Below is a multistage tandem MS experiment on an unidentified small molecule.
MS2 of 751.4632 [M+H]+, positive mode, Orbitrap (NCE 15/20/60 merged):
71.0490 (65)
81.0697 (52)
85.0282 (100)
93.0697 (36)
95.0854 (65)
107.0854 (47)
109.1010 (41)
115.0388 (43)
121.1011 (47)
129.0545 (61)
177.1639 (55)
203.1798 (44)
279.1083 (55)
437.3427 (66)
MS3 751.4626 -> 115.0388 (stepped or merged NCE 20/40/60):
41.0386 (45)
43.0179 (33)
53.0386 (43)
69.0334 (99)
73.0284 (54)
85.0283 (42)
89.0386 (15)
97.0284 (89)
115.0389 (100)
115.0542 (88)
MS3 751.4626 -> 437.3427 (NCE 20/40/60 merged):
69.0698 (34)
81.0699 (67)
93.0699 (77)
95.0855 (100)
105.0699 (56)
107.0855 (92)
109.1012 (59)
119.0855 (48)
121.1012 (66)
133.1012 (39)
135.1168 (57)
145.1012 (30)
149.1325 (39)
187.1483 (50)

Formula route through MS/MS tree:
C41H67O12+ -(C36H60O9)-> C5H7O3+
C41H67O12+ -(C11H22O10)-> C30H45O2+
{"formula": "C41H66O12", "class": "Triterpenoids", "np_class": "Terpenoids; Triterpenoids; Lupane triterpenoids", "smiles": "C=C(C)C1CCC2(C(=O)O)CCC3(C)C(CCC4C5(C)CCC(OC6OCC(O)C(O)C6OC6OC(C)C(O)C(O)C6O)C(C)(CO)C5CCC43C)C12", "name": "Pulchinenoside A"}
